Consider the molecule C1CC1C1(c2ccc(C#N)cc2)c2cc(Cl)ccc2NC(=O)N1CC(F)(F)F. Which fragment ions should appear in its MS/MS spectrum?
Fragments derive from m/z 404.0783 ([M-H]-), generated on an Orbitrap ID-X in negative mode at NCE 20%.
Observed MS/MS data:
Intense: 364.0643 [C20H12ClFN3O-],404.0769 [C20H14ClF3N3O-]
Moderate: 344.0581 [C20H11ClN3O-],316.0634 [C19H11ClN3-]
Faint: 384.0707 [C20H13ClF2N3O-]
